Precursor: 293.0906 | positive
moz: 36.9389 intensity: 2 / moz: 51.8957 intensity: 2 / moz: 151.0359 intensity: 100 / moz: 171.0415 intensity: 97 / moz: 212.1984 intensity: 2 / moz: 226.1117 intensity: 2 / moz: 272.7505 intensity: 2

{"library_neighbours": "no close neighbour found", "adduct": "[M+H-NH3]+", "neutral_mass": "309.1089", "candidate_formulas": "C11H16N7O2P (-1.4 ppm), C15H14F3N3O (+3.2 ppm), C17H15N3O3 (-4.8 ppm), C13H19N5S2 (+5.5 ppm), C9H17ClFN7O2 (-5.7 ppm); 39 CHNOPSFCl formulas within 10 ppm", "formula": "C15H14F3N3O", "fragments": "171.0415 C9H6F3+; 151.0359 C9H5F2+", "smiles": "C(F)(F)(F)c1cccc(C=Cc2nc(C3(N)CCC3)no2)c1", "name": "1-(5-{2-[3-(trifluoromethyl)phenyl]ethenyl}-1,2,4-oxadiazol-3-yl)cyclobutan-1-amine", "instrument": "Bruker timsTOF Pro 2", "collision_energy": "40 eV"}
